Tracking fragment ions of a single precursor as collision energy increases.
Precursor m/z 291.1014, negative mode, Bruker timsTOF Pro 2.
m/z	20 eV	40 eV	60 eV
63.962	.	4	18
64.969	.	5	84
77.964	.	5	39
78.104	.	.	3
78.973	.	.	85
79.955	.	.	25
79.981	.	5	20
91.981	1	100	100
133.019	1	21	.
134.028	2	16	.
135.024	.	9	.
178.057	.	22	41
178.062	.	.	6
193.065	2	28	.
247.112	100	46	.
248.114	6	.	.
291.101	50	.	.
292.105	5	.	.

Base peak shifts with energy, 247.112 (C10H19N2O3S-) first, then 91.981 (CH2NO2S-) at the top of the ramp.
What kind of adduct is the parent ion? [M-H]-. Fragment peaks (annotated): 247.112 C10H19N2O3S-; 193.065 C6H13N2O3S-; 134.028 C4H8NO2S-; 133.019 C4H7NO2S-; 91.981 CH2NO2S-; 79.981 H2NO2S-; 79.955 O3S-; 78.973 HNO2S-. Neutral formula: C11H20N2O5S. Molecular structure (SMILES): CC1CN(S(=O)(=O)N2CCC(C(=O)O)C2)CC(C)O1.
